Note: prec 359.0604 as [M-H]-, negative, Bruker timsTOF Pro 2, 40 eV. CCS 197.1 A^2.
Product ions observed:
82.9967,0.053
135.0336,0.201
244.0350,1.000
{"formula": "C16H13FN4O3S", "fragments": "244.0350 C12H7FN3S-", "name": "3-{[1-(4-fluorophenyl)-5-(thiophen-2-yl)-1H-1,2,4-triazol-3-yl]formamido}propanoic acid", "smiles": "O=C(O)CCNC(=O)c1nc(-c2cccs2)n(-c2ccc(F)cc2)n1"}
